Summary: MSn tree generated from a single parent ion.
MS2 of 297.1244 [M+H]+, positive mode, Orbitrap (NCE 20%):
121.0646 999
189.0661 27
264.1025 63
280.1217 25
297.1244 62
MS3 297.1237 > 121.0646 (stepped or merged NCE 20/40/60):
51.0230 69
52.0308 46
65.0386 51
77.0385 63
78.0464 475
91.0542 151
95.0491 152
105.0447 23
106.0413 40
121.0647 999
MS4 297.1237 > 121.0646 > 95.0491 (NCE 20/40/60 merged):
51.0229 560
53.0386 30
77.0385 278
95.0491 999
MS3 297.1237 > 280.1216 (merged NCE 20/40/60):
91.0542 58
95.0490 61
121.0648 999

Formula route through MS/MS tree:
C17H17N2O3+ -(C9H8N2O2)-> C8H9O+ -(C2H2)-> C6H7O+
C17H17N2O3+ -(HO)-> C17H16N2O2+
Formula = C17H16N2O3
Class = Indoles and derivatives / Indolecarboxylic acids and derivatives
Smiles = O(C)c1ccc(Cn2ccc3ccc(C(=O)NO)cc32)cc1
